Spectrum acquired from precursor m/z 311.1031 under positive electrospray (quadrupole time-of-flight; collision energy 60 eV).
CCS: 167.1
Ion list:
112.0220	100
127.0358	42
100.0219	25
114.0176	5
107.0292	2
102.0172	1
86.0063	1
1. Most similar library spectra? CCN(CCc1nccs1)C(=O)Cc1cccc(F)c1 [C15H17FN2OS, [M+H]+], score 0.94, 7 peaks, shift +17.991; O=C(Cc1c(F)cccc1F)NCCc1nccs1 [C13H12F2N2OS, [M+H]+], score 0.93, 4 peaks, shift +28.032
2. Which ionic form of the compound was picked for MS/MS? [M+H]+
3. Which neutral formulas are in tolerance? C15H16F2N2OS (+2.2 ppm), C13H21F2O2PS (-3.1 ppm), C12H14F4N2O3 (+5.7 ppm); 58 CHNOPSFCl formulas within 10 ppm
4. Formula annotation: C15H16F2N2OS
5. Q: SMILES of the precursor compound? N(CC)(CCc1nccs1)C(=O)Cc1ccc(F)c(F)c1
